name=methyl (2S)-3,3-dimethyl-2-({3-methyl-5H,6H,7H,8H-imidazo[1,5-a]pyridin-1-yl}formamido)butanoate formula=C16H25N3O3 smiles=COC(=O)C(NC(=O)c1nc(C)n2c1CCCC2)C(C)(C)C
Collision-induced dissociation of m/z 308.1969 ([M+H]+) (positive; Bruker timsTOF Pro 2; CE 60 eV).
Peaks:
77.039 = 0.03 (C6H5+)
93.057 = 0.02 (C6H7N+)
94.053 = 0.03 (C5H6N2+)
94.065 = 0.12 (C6H8N+)
107.060 = 0.03 (C6H7N2+)
108.081 = 0.05 (C7H10N+)
121.076 = 0.03 (C7H9N2+)
133.076 = 0.02 (C8H9N2+)
135.056 = 0.03 (C7H7N2O+)
135.092 = 0.06 (C8H11N2+)
163.087 = 1.00 (C9H11N2O+)
